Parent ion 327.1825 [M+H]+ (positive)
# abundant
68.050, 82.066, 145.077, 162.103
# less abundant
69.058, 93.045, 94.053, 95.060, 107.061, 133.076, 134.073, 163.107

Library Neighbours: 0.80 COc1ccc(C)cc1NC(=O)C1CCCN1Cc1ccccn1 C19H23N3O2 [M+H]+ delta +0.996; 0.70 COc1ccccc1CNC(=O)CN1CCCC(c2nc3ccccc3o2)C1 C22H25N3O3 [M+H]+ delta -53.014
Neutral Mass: 326.1743
Candidate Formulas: C18H22N4O2 (+2.9 ppm), C12H24F2N4O4 (-4.1 ppm), C10H26N6O4S (+4.9 ppm); 32 CHNOPSFCl formulas within 10 ppm
Formula: C18H22N4O2
Rdbe: 10
Smiles: COc1ccc(C)cc1NC(=O)C1CCCN1Cc1ncccn1
Instrument: Bruker timsTOF Pro 2
Collision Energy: 60 eV
Ccs: 182.9
